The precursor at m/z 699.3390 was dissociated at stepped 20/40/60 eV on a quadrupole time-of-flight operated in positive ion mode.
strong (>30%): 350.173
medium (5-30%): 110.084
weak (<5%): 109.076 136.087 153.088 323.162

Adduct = [2M+H]+
Formula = C18H19N7O
Fragments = 350.173 C18H20N7O+, 110.084 C6H10N2+, 109.076 C6H9N2+
Smiles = Cn1cncc1CCC(=O)Nc1n[nH]c2c1c(-c1ccccc1)nn2C
